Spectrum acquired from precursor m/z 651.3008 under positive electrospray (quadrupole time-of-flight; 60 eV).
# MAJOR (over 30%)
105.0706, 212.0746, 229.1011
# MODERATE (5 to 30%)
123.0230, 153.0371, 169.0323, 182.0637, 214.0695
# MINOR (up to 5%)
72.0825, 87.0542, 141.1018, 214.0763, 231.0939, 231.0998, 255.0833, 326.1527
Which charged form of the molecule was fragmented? [2M+H]+. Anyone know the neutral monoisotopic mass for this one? 325.1460. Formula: C15H23N3O3S. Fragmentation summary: 326.1527 C15H24N3O3S+, 212.0746 C10H14NO2S+, 182.0637 C9H12NOS+, 153.0371 C8H9OS+, 105.0706 C8H9+. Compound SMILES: Cc1ccc(C)c(S(=O)(=O)NCCNC(=O)NCC2CC2)c1.
